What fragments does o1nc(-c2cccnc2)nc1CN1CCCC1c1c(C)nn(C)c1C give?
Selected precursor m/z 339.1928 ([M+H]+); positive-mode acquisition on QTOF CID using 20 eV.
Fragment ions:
82.0647 -> I=0.047
123.0914 -> I=0.024
163.1233 -> I=0.071
192.1502 -> I=0.055
201.1132 -> I=0.092
229.1087 -> I=1.000
339.1938 -> I=0.076
